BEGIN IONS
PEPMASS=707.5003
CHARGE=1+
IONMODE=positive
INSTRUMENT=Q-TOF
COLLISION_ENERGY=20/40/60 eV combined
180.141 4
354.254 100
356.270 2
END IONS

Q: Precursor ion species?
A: [2M+H]+
Q: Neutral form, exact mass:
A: 353.2467
Q: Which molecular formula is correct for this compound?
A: C22H31N3O
Q: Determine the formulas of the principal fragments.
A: 354.254 C22H32N3O+
Q: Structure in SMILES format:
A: c1cc2c(ccn2CCCN)cc1C(=O)N1CC2(C)CC1CC(C)(C)C2
